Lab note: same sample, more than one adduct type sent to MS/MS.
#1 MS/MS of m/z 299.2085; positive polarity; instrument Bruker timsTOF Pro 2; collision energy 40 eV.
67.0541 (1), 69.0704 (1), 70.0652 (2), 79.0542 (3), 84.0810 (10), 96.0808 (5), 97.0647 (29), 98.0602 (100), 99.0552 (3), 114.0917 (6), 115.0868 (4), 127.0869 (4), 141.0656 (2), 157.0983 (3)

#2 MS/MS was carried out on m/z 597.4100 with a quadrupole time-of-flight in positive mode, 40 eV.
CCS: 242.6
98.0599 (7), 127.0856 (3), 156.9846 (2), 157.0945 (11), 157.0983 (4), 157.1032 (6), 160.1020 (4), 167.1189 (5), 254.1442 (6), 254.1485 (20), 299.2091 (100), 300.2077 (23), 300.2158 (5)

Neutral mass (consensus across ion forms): 298.2012 from 299.2085 as [M+H]+; 298.2014 from 597.4100 as [2M+H]+
Question: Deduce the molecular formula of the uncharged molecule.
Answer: C14H26N4O3
Question: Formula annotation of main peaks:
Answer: from the [2M+H]+ precursor, 299.2091 C14H27N4O3+, 254.1485 C12H20N3O3+, 167.1189 C9H15N2O+, 157.0983 C7H13N2O2+, 98.0599 C5H8NO+
Question: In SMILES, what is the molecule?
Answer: C1(NC(=O)NCC2(N(C)C)CCOCC2)CC(=O)N(C)C1
